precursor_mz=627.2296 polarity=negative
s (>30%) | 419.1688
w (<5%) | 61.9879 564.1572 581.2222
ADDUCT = [M+HCOO]-
CANDIDATE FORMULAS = C28H38O13 (+0.3 ppm), C36H36FO4P (-3.7 ppm), C26H41ClF2N2O6S (-4.8 ppm); 294 CHNOPSFCl formulas within 5 ppm
FORMULA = C28H38O13
GROUPS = phenol, alcohol, methoxy, glycoside, benzene ring
SMILES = COc1cc(C2c3cc(OC)c(OC4OC(CO)C(O)C(O)C4O)c(OC)c3CC(CO)C2CO)cc(OC)c1O
INSTRUMENT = Orbitrap ID-X
COLLISION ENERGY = NCE 15
